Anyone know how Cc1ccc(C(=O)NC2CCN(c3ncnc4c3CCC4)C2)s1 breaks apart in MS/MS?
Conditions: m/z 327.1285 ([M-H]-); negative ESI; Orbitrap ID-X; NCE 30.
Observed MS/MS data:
• 97.011	100 = C5H5S-
• 327.127	28 = C17H19N4OS-
• 134.071	16 = C7H8N3-
• 41.998	8 = CNO-
• 229.108	8 = C12H13N4O-
